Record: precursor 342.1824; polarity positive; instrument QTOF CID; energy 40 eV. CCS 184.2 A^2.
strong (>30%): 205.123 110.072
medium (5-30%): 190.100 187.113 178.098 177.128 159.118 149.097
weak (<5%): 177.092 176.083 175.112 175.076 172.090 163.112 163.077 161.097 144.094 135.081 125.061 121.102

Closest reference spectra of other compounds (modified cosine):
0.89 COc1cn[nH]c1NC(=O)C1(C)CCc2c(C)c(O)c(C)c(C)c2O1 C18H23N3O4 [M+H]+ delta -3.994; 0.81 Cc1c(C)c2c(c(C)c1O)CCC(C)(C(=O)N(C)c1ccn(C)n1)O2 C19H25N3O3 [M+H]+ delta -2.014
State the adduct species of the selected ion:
[M+H]+
Candidate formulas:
C10H25FN7O3P (+3.1 ppm), C19H23N3O3 (+3.5 ppm), C17H20FN7 (-3.8 ppm), C14H21F2N7O (-7.2 ppm); 41 CHNOPSFCl formulas within 10 ppm
Composition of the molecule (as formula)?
C19H23N3O3
What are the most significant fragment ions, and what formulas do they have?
205.123 C13H17O2+, 149.097 C10H13O+, 110.072 C5H8N3+
Double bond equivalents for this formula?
10
Top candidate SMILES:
Cc1c(C)c2c(c(C)c1O)CCC(C)(C(=O)N1CCn3nccc31)O2
Which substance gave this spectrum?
2,5,7,8-tetramethyl-2-{1H,2H,3H-pyrazolo[1,5-a]imidazole-1-carbonyl}-3,4-dihydro-2H-1-benzopyran-6-ol
